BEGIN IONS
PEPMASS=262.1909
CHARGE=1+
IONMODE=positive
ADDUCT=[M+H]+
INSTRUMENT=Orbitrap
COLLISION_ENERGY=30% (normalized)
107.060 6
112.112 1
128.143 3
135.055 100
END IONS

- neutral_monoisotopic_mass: 261.1841
- Formula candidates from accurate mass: C15H23N3O (-1.9 ppm), C8H20FN9 (+4.0 ppm)
- Molecular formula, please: C15H23N3O
- Give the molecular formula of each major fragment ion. 135.055 C7H7N2O+; 128.143 C8H18N+; 107.060 C6H7N2+
- Structure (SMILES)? CC(C)CC1CCCN1C(=O)CCc1ncccn1
